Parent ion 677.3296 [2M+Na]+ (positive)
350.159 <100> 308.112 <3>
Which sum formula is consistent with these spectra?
C17H21N5O2
What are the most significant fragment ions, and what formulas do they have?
350.159 C17H21N5NaO2+
What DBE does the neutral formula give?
10
Annotation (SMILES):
CCCOc1nc(C)ccc1C(=O)Nc1nn(C(C)C)cc1C#N
Instrument:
Bruker timsTOF Pro 2
Energy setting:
40 eV
Collision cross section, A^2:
262.8
